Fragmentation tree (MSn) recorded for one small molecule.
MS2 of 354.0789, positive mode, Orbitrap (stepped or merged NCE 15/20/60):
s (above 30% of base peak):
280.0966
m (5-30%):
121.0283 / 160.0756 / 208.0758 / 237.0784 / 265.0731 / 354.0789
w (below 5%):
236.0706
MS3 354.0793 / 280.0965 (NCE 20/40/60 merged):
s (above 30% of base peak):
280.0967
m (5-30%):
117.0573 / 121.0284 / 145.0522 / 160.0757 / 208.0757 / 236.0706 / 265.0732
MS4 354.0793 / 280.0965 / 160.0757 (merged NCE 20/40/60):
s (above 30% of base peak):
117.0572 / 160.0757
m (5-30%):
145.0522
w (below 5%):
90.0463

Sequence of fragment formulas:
C19H16NO4S+, minus C2H2OS gives C17H14NO3+, minus C7H4O2 gives C10H10NO+
1. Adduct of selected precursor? [M+H]+
2. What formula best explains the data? C19H15NO4S
3. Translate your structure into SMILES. COc1ccc(N2C=C3C(=O)c4ccccc4OC3SCC2=O)cc1
